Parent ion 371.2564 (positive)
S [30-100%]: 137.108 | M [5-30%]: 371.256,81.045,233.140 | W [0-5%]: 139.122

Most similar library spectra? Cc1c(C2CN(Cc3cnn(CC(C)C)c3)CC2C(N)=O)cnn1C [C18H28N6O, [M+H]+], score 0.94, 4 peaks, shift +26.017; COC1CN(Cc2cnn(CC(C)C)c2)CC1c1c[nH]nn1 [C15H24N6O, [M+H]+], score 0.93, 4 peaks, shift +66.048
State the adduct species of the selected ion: [M+H]+
So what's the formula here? C20H30N6O
Identify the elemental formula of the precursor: C20H31N6O+
Loss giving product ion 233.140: C8H14N2
Candidate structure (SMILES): CC(C)(C)n1cc(CN2CCN(C(=O)c3[nH]nc4c3CCCC4)CC2)cn1
Identify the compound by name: 3-{4-[(1-tert-butyl-1H-pyrazol-4-yl)methyl]piperazine-1-carbonyl}-4,5,6,7-tetrahydro-2H-indazole
Which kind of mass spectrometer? Bruker timsTOF Pro 2
Which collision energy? 20 eV
CCS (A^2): 204.8
